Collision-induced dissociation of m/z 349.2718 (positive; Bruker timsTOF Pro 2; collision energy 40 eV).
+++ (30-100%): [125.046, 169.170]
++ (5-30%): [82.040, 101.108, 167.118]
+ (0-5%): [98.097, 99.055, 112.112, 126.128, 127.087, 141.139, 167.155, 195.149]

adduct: [M+H]+
neutral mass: 348.2638
precursor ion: C18H33N6O+
fragments: 169.170 C10H21N2+; 125.046 C4H5N4O+; 101.108 C5H13N2+
formula: C18H32N6O
rdbe: 6
groups: tertiary amine, urea
smiles: CC(C)(C)n1ncnc1CNC(=O)N1CCCN(C2CCCC2)CC1
